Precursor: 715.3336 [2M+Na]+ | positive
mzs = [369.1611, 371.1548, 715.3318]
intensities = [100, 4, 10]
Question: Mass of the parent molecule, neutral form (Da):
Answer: 346.1715
Question: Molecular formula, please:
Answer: C19H26N2O2S
Question: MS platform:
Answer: Bruker timsTOF Pro 2
Question: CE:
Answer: 20 eV
Question: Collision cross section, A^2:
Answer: 266.4
